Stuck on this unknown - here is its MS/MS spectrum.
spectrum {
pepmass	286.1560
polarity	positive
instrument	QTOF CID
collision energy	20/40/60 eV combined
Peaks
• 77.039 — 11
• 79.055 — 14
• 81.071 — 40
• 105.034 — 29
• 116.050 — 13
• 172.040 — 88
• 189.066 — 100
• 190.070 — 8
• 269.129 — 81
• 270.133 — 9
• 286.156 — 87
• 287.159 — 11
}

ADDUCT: [M+H]+
FORMULA: C16H19N3O2
GROUPS: amide, primary amine, benzene ring
SMILES: NC1CCC(NC(=O)c2cc(-c3ccccc3)on2)CC1
